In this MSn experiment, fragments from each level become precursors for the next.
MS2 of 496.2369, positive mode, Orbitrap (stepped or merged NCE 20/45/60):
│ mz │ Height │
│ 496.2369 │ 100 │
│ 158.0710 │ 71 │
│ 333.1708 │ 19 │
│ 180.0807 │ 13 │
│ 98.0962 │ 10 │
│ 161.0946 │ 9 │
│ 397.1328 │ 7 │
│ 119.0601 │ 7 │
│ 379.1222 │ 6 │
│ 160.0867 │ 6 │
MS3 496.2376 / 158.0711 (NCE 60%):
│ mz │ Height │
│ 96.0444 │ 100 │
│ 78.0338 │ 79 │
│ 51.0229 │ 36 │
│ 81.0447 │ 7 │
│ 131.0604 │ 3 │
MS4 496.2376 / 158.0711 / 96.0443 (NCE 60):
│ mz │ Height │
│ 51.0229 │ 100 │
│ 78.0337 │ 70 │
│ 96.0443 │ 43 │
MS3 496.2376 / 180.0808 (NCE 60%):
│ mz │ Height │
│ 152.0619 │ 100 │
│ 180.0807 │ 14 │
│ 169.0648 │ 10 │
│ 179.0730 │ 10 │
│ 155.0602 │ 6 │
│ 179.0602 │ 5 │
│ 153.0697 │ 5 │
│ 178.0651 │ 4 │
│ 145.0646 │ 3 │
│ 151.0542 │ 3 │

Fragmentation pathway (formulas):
C26H34N5O3S+, minus C17H26N2O3S gives C9H8N3+
ADDUCT	[M+H]+
FORMULA	C26H33N5O3S
SMILES	CC1CCN(S(=O)(=O)c2ccc3c(ccn3CCC(=O)N3CCN(c4ccccn4)CC3)c2)CC1
NAME	3-{5-[(4-METHYLPIPERIDIN-1-YL)SULFONYL]-1H-INDOL-1-YL}-1-[4-(PYRIDIN-2-YL)PIPERAZIN-1-YL]PROPAN-1-ONE
